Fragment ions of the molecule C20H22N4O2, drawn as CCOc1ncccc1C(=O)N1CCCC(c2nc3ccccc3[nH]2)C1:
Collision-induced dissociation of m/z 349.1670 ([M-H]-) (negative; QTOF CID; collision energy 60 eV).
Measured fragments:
# tall [over 30%]
200.119 [C12H14N3-], 143.061 [C9H7N2-], 131.062 [C8H7N2-]
# medium [5 to 30%]
198.103 [C12H12N3-], 171.094 [C11H11N2-], 169.076 [C11H9N2-], 156.067, 130.054 [C8H6N2-], 119.025 [C6H3N2O-], 117.046 [C7H5N2-], 94.030 [C5H4NO-]
Ion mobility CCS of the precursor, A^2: 186.7
